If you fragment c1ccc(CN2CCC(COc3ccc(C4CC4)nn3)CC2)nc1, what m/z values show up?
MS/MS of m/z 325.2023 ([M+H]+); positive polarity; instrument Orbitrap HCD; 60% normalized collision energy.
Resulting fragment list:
65.038/35 [C5H5+]
68.049/26 [C4H6N+]
82.065/81 [C5H8N+]
92.049/52 [C6H6N+]
93.057/31 [C6H7N+]
94.065/29 [C6H8N+]
96.081/90 [C6H10N+]
97.088/47 [C6H11N+]
106.065/26 [C7H8N+]
110.060/340 [C6H8NO+]
110.096/82 [C7H12N+]
121.076/80 [C7H9N2+]
130.065/25 [C9H8N+]
135.092/22 [C8H11N2+]
160.112/28 [C11H14N+]
189.139/999 [C12H17N2+]
